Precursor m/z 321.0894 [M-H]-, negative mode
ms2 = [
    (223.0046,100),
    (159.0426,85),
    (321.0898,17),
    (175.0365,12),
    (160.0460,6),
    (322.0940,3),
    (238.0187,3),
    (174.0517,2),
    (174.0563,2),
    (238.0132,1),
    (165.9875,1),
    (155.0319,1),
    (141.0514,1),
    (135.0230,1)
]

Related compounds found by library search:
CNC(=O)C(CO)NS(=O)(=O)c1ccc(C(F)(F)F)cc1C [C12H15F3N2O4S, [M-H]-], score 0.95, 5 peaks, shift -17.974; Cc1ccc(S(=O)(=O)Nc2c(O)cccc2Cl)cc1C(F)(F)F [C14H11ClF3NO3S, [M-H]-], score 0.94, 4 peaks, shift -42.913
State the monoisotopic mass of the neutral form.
322.0963
What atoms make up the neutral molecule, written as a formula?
C13H17F3N2O2S
Annotated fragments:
223.0046 C8H6F3O2S-, 159.0426 C8H6F3-
Neutral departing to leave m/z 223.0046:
C5H10N2
Unsaturation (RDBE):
5
Give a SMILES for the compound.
Cc1ccc(S(=O)(=O)NC(CN)C2CC2)cc1C(F)(F)F
Instrument:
Bruker timsTOF Pro 2
Collision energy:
40 eV
CCS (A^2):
166.7
